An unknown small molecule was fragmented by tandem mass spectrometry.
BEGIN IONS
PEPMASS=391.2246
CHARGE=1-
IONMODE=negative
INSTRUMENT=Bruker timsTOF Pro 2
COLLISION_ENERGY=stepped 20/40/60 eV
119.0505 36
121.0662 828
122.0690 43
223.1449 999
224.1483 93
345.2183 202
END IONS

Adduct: [M+HCOO]-
Formula: C20H30N2O3
Smiles: Cc1ccc(OCCC(=O)NC2(C(N)=O)CCC(C)(C)CC2)cc1C
